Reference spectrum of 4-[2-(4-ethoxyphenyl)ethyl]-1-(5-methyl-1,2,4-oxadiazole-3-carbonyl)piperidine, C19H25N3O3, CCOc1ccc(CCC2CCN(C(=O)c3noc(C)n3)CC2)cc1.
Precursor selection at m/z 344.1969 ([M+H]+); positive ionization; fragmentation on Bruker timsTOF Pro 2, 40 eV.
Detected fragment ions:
5-30%	133.065 [C9H9O+],161.096 [C11H13O+],232.170 [C15H22NO+],147.081 [C10H11O+],302.187 [C17H24N3O2+],121.065 [C8H9O+],145.065 [C10H9O+],175.112 [C12H15O+],187.112 [C13H15O+],189.128 [C13H17O+]
above 30% of base peak	107.050 [C7H7O+],135.081 [C9H11O+]
